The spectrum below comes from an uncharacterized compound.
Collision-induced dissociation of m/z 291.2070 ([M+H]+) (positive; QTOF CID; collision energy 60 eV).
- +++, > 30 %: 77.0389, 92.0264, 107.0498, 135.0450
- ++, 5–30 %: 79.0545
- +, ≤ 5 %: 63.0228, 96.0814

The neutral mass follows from [M+H]+ as 291.2070 - 1.0073 = 290.1997 Da.
The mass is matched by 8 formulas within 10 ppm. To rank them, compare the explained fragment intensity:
C17H26N2O2 +1.0 ppm, 100%
C10H26N8S -1.3 ppm, 67%
C12H27ClN6 +4.0 ppm, 64%
C17H26N2O2 explains the most fragment signal, so it is taken as the formula (+1.0 ppm, 6 rings plus double bonds).
Fragment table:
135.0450 C8H7O2+, loss of C9H20N2; methylenedioxybenzyl or methoxybenzoyl
107.0498 C7H7O+, loss of C10H20N2O
92.0264 C6H4O+, loss of C11H23N2O
79.0545 C6H7+, loss of C11H20N2O2
77.0389 C6H5+, loss of C11H22N2O2; phenyl
Which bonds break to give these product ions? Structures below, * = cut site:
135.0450 *C(=O)c1ccc(OC)cc1
107.0498 *c1ccc(OC)cc1
92.0264 *Oc1ccc(*)cc1
79.0545 *c1ccc(*)cc1
Identified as COc1ccc(C(=O)NCC2CCCN(C(C)C)C2)cc1 (molecular formula C17H26N2O2).
